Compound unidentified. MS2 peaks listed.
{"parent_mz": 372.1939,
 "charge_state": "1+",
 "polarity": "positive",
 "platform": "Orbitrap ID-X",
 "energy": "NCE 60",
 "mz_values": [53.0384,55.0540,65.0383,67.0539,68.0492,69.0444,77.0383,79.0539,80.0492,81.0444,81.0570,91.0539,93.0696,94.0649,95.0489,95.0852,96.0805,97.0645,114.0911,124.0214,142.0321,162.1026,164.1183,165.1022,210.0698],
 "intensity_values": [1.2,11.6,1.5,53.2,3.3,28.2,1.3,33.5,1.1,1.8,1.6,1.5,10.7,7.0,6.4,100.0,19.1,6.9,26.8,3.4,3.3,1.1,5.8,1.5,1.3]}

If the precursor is [M+H]+, then M = 372.1939 - 1.0073 = 371.1866 Da.
Formula: C17H29N3O4S, -3.4 ppm, RDBE 5 (one of 30 candidates at 5 ppm).
Peak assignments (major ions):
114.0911 C6H12NO+, loss of C11H18N2O3S
96.0805 C6H10N+, loss of C11H20N2O4S
95.0852 C7H11+, loss of C10H19N3O4S
94.0649 C6H8N+, loss of C11H22N2O4S
93.0696 C7H9+, loss of C10H21N3O4S
79.0539 C6H7+, loss of C11H23N3O4S
69.0444 C3H5N2+, loss of C14H25NO4S
67.0539 C5H7+, loss of C12H23N3O4S
55.0540 C4H7+, loss of C13H23N3O4S
Portions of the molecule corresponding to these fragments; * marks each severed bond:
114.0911 *CC1CC(O)C(N*)C1
95.0852 *CC1(*)CCCCC1
93.0696 *CC1(*)CCCCC1
79.0539 *C1(*)CCCCC1
Matched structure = rac-N-[(1R,2R)-2-hydroxy-4-[(1H-pyrazol-1-yl)methyl]cyclopentyl]-1-(1-methoxycyclohexyl)methanesulfonamide, C17H29N3O4S, COC1(CS(=O)(=O)NC2CC(Cn3cccn3)CC2O)CCCCC1
